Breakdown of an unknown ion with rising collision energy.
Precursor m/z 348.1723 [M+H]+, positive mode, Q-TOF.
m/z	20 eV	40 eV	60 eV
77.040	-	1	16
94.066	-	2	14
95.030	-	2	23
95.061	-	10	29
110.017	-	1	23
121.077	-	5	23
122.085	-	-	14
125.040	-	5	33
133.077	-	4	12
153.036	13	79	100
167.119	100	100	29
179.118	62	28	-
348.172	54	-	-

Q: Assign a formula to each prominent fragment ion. 179.118 C10H15N2O+; 153.036 C8H6FO2+; 125.040 C7H6FO+; 95.030 C6H4F+
Q: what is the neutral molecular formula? C18H22FN3O3
Structure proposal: COc1cccc(C(=O)NCC2CCCOC2c2ccnn2C)c1F
Known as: 2-fluoro-3-methoxy-N-{[(2R,3S)-2-(1-methyl-1H-pyrazol-5-yl)oxan-3-yl]methyl}benzamide
